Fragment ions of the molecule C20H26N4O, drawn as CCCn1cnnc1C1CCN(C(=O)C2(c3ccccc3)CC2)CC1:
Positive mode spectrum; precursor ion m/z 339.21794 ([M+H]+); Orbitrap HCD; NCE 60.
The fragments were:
91.05381 7 C7H7+
115.05384 19 C9H7+
117.06943 100 C9H9+
